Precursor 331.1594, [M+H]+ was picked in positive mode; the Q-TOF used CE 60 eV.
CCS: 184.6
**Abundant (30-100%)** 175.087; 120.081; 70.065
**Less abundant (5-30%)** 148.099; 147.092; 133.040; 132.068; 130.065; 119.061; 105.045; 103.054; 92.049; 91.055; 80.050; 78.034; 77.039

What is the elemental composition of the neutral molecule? C17H22N4OS
Assigned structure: CCc1nc(CN(C)C(=O)c2ccc(N3CCCC3)nc2)cs1
